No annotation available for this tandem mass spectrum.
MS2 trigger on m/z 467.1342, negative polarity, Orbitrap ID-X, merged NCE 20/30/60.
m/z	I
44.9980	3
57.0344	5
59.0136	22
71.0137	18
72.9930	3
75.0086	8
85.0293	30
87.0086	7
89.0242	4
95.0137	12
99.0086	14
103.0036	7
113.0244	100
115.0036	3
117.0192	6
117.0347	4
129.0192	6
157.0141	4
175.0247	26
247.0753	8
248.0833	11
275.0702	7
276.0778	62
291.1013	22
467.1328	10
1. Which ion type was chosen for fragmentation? [M-H]-
2. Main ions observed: 276.0778 C18H12O3-, 175.0247 C6H7O6-, 113.0244 C5H5O3-, 85.0293 C4H5O2-, 59.0136 C2H3O2-
3. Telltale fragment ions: 175.0247 = glucuronate minus water, 113.0244 = hexuronic-acid or hexose ring fragment, 59.0136 = acetate or sugar cross-ring ion
4. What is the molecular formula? C25H24O9
5. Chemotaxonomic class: Terphenyls
6. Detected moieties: carboxylic acid, phenol, alcohol, methoxy, glycoside, benzene ring
7. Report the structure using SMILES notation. COc1c(-c2ccccc2)cc(OC2OC(C(=O)O)C(O)C(O)C2O)c(-c2ccccc2)c1O
8. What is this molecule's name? Echoside B
9. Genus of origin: Streptomyces
